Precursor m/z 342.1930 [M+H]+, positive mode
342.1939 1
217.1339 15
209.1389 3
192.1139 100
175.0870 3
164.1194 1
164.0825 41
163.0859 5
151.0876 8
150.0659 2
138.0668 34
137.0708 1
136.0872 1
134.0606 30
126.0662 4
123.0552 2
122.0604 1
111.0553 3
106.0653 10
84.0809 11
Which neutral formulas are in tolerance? C18H23N5O2 (+1.6 ppm), C13H29FN3O4P (-6.6 ppm), C11H28N5O5P (+8.6 ppm), C13H21F2N9 (-9.0 ppm); 32 CHNOPSFCl formulas within 10 ppm. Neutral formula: C18H23N5O2. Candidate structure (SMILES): Cc1ccc(CC(=O)NC2CCCN(c3nccn(C)c3=O)C2)cn1. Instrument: Bruker timsTOF Pro 2. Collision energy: 40 eV. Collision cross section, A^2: 177.6.
